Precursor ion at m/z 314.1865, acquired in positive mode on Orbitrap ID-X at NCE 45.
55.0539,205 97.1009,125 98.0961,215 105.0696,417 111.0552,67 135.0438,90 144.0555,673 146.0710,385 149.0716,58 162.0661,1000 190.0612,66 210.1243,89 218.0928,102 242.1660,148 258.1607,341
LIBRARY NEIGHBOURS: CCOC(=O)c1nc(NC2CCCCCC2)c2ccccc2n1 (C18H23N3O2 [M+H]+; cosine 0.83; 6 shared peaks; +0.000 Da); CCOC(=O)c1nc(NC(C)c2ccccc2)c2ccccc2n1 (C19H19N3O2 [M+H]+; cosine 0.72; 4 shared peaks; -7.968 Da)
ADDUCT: [M+H]+
FORMULA: C18H23N3O2
PRECURSOR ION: C18H24N3O2+
FRAGMENTS: 258.1607 C15H20N3O+; 162.0661 C8H8N3O+; 146.0710 C8H8N3+; 144.0555 C8H6N3+; 105.0696 C8H9+
SMILES: CCOc1ncccc1CN(C)C(=O)NCCc1ccccc1
NAME: 3-[(2-ETHOXYPYRIDIN-3-YL)METHYL]-3-METHYL-1-(2-PHENYLETHYL)UREA
